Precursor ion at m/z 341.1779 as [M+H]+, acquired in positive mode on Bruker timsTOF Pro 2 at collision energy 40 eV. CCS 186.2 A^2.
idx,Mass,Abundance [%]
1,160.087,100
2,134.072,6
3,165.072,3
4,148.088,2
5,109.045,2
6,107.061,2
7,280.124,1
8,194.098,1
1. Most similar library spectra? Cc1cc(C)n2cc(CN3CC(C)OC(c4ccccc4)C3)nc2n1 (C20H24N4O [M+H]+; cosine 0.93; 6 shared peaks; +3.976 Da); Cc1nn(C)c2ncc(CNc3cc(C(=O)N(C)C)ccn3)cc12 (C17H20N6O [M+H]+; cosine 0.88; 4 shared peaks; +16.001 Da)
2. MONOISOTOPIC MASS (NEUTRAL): 340.1699
3. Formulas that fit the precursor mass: C19H21FN4O (+2.0 ppm), C17H26FN2O2P (-2.8 ppm), C9H22F2N10S (-3.4 ppm), C11H20N10O3 (-4.0 ppm), C21H24O4 (+9.3 ppm); 44 CHNOPSFCl formulas within 10 ppm
4. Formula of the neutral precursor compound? C19H21FN4O
5. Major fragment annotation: 165.072 C10H10FO+, 160.087 C9H10N3+, 134.072 C7H8N3+
6. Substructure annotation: tertiary amine; benzene ring; morpholine; imidazole; pyrimidine; aryl fluoride
7. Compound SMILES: Cc1cc(C)n2cc(CN3CCOC(c4ccc(F)cc4)C3)nc2n1
